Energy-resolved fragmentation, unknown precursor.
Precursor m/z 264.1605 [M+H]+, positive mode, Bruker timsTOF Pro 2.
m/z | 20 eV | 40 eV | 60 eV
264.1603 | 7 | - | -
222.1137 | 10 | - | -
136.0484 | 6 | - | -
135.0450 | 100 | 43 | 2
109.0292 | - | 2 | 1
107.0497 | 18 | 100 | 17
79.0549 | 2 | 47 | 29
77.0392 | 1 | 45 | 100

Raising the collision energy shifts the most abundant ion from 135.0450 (C8H7O2+) to 77.0392 (C6H5+).
Q: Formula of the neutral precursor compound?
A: C15H21NO3
Q: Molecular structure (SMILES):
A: C1CC1c1occc1C(=O)NC1CC(OC(C)C)C1
